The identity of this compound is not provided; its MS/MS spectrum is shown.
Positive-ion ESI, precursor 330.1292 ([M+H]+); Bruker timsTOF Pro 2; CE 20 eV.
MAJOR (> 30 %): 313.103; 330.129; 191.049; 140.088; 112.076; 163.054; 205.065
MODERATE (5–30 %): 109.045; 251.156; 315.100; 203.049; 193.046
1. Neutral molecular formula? C14H20FN3O3S
2. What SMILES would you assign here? CN(Cc1cccc(F)c1)C(=O)C1CCN(S(N)(=O)=O)CC1
